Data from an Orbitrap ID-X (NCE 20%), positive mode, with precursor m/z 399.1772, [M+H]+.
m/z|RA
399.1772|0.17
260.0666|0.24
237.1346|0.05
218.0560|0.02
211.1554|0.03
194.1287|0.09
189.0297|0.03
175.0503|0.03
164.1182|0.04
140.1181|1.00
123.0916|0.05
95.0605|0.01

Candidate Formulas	C19H22N6O4 (-0.8 ppm), C19H27F5OS (-0.9 ppm), C9H26ClF3N10S (-1.0 ppm), C14H25F3N6O2S (-3.2 ppm); 61 CHNOPSFCl formulas within 5 ppm
Formula	C19H22N6O4
Fragments	260.0666 C12H10N3O4+, 194.1287 C10H16N3O+, 140.1181 C7H14N3+
Rdbe	12
Smiles	Cc1[nH]ncc1CCCNC(=O)CCNC(=O)c1cc2cccc([N+](=O)[O-])c2[nH]1
